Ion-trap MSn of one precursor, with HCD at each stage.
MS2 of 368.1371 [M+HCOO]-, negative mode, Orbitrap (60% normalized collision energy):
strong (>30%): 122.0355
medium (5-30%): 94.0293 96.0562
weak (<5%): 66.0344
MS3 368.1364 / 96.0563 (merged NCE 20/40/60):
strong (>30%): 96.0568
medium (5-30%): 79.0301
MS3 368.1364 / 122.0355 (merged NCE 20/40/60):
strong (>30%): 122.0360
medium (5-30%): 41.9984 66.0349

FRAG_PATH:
C18H18N5O4-, minus C14H12N2O4 gives C4H6N3-
C18H18N5O4-, minus C13H14N2O3 gives C5H4N3O-
Q: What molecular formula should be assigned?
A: C17H17N5O2
Q: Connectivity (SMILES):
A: Cc1cn[nH]c1NC(=O)Nc1ccc(Cn2ccccc2=O)cc1
